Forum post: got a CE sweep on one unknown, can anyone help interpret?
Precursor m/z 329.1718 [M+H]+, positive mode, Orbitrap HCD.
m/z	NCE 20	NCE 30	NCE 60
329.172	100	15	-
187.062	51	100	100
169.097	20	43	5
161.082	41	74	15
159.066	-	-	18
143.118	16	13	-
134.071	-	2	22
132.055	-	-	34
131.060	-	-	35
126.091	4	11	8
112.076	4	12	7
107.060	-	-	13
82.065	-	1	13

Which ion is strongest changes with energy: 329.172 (C16H21N6O2+) at the low end, 187.062 (C9H7N4O+) at the high end.
{"fragments": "187.062 C9H7N4O+, 169.097 C8H13N2O2+, 161.082 C8H9N4+, 159.066 C8H7N4+, 143.118 C7H15N2O+, 126.091 C7H12NO+, 112.076 C6H10NO+, 107.060 C6H7N2+", "formula": "C16H20N6O2", "smiles": "CN1CC(CCNC(=O)Nc2cnn(-c3ccncc3)c2)CC1=O"}
